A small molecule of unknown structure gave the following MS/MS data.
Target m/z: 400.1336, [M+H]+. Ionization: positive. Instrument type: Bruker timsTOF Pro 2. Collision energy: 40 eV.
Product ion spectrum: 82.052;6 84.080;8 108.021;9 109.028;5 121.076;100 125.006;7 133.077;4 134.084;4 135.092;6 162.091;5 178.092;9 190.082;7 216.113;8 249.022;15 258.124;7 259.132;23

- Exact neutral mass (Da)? 399.1253
- Precursor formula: C20H22N3O4S+
- Assign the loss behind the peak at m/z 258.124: C6H6O2S
- Formula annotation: C20H21N3O4S
- What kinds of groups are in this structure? amide; sulfone; benzene ring; piperidine; furan; imidazole
- Annotation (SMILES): O=C(c1ccc(CS(=O)(=O)c2ccccc2)o1)N1CCCCC1c1ncc[nH]1
- Name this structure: 1-{5-[(benzenesulfonyl)methyl]furan-2-carbonyl}-2-(1H-imidazol-2-yl)piperidine
